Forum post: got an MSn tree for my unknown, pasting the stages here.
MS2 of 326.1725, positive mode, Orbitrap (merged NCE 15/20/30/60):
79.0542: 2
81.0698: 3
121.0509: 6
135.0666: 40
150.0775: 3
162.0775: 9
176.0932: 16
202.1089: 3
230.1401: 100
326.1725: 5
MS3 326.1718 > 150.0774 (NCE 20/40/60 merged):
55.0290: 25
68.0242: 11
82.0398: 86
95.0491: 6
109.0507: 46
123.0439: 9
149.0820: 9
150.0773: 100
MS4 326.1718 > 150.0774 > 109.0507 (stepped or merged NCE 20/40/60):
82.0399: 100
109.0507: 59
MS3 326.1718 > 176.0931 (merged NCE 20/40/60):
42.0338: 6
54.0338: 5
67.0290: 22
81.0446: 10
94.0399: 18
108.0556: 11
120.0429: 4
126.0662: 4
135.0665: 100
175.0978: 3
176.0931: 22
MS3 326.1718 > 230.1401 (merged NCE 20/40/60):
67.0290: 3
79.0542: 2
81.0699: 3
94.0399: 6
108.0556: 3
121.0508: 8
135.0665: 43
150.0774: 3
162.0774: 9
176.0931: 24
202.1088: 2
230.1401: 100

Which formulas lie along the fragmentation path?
C16H20N7O+ -(C10H12N2O)-> C6H8N5+ -(C2H3N)-> C4H5N4+
C16H20N7O+ -(C8H10N2O)-> C8H10N5+
C16H20N7O+ -(C4H4N2O)-> C12H16N5+
1. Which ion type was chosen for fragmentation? [M+H]+
2. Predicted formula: C16H19N7O
3. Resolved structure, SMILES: Cc1nnc2c(N3CCCC(COc4ncccn4)C3)nccn12
